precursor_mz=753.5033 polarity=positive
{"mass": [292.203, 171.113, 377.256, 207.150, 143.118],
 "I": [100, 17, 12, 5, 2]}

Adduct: [2M+H]+
Formula: C20H32N4O3
Rdbe: 7
Smiles: CC(C)(NC(=O)NCCC)C(=O)NCc1ccc(C(=O)N(C)C(C)C)cc1
Instrument: Bruker timsTOF Pro 2
Collision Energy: 40 eV
Ccs: 286.9
